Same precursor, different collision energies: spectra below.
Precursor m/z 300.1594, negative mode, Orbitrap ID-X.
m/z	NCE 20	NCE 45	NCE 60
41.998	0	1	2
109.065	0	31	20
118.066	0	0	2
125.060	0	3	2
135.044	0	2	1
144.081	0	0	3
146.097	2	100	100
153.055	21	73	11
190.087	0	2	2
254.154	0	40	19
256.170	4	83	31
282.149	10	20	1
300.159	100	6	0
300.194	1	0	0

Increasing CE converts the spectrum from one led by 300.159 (C18H22NO3-) to one led by 146.097 (C10H12N-).
adduct	[M-H]-
fragments	282.149 C18H20NO2-; 256.170 C17H22NO-; 254.154 C17H20NO-; 153.055 C8H9O3-; 146.097 C10H12N-; 109.065 C7H9O-
formula	C18H23NO3
smiles	O=C(O)C1CCCCC1C(=O)Nc1ccc2c(c1)CCCC2
